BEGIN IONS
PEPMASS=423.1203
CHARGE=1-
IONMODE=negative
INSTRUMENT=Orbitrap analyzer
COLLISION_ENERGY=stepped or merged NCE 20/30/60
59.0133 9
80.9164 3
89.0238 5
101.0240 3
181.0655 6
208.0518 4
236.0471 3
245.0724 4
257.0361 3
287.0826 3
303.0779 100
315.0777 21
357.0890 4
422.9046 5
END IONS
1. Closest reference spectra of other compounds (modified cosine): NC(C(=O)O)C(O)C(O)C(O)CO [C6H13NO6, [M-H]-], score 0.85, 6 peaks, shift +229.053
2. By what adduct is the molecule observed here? [M-H]-
3. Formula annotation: C21H25ClO7
4. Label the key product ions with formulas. 357.0890 C20H18ClO4-, 315.0777 C18H16ClO3-, 303.0779 C17H16ClO3-, 245.0724 C15H14ClO-, 236.0471 C15H8O3-, 181.0655 C13H9O-, 89.0238 C3H5O3-, 59.0133 C2H3O2-
5. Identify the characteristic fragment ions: 59.0133 = acetate or sugar cross-ring ion
6. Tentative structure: CCOc1ccc(Cc2cc(C3(O)OC(CO)C(O)C(O)C3O)ccc2Cl)cc1
7. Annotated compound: Dapagliflozin impurity
